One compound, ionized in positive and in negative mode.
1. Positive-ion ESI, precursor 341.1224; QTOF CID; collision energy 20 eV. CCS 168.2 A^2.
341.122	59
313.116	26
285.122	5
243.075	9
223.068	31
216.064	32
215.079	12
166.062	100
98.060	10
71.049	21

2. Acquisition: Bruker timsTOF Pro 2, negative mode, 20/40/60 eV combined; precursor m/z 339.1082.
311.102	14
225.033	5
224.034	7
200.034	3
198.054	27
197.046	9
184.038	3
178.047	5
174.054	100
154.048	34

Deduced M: 340.1151 from 341.1224 as [M+H]+, 340.1155 from 339.1082 as [M-H]-.
What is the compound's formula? C15H15F3N4O2
Fragment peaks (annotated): from the [M+H]+ precursor, 166.062 C7H8N3O2+; 71.049 C4H7O+
Q: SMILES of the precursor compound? Cc1ccc(C(F)(F)F)cc1NC(=O)c1cn(C2CCOC2)nn1
